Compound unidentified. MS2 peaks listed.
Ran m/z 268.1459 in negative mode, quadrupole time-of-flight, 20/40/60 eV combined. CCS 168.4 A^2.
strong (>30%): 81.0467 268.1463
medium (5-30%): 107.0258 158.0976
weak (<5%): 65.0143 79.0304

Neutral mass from [M-H]-: 268.1459 + 1.0073 = 269.1532 Da.
Even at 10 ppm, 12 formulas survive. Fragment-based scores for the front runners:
C16H19N3O +1.4 ppm, 100%
C13H20FN3O2 -2.9 ppm, 100%
C14H24NO2P -4.8 ppm, 99%
C9H16FN9 +7.1 ppm, 100%
C11H25FNO3P -9.0 ppm, 94%
Both C16H19N3O and C9H16FN9 annotate the same product ions, yet the formula is C16H19N3O (+1.4 ppm, RDBE 9).
Interpretation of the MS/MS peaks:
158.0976 C11H12N-, loss of C5H6N2O
107.0258 C5H3N2O-, loss of C11H15N
81.0467 C4H5N2-, loss of C12H13NO
Substructures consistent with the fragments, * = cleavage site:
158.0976 *NC1c2cc(C)ccc2CC1C
107.0258 *C(=O)Cc1ccn[nH]1
81.0467 *Cc1ccn[nH]1
This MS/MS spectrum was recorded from c1c(C)ccc2c1C(NC(=O)Cc1ccn[nH]1)C(C)C2, which has the formula C16H19N3O.
Chiral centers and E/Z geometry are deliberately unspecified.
